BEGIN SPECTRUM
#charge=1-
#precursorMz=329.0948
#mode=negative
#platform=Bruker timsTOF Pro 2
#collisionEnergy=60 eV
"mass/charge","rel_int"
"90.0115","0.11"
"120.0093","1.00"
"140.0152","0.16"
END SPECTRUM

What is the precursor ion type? [M-H]-
Neutral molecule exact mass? 330.1016
Formulas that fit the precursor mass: C17H15FN2O4 (+1.5 ppm), C14H16F2N2O5 (-2.0 ppm), C13H20ClN4O2P (+2.5 ppm), C9H22N4O5S2 (-3.3 ppm); 74 CHNOPSFCl formulas within 10 ppm
Determine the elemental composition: C17H15FN2O4
Give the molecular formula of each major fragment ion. 140.0152 C6H3FNO2-; 120.0093 C6H2NO2-; 90.0115 C6H2O-
Deduced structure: O=C(NCCc1ccc2c(c1)CCO2)c1ccc([N+](=O)[O-])cc1F
